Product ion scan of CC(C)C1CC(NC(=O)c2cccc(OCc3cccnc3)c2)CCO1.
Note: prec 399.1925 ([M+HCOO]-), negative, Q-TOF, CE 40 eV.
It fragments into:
HIGH, 30-100%: 261.1357 353.1855
MID, 5-30%: 78.0353 92.0275 105.0355 135.0287 189.0787 260.1285
LOW, 0-5%: 93.0113
Collision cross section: 198.7
